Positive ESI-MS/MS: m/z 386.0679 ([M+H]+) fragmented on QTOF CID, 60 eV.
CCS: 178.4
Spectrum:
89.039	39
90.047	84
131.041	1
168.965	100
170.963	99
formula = C16H18BrF2N3O
smiles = CCCN(Cc1ccccc1Br)C(=O)Cn1ccc(C(F)F)n1
name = N-[(2-bromophenyl)methyl]-2-[3-(difluoromethyl)-1H-pyrazol-1-yl]-N-propylacetamide
